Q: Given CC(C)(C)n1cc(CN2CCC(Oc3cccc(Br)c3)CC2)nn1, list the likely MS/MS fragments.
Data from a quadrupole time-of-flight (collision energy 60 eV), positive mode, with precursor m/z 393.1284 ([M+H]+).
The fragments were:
# abundant [>30%]
80.0503 [C5H6N+],82.0402 [C3H4N3+],82.0658 [C5H8N+],83.0607,84.0816 [C5H10N+],94.0659 [C6H8N+],96.0811 [C6H10N+],120.0811,131.0503 [C9H7O+],137.1081,146.0734 [C8H8N3+],268.0332 [C12H15BrNO+]
# less abundant [5-30%]
95.0609 [C5H7N2+],122.0971,135.0922,184.9602 [C7H6BrO+]
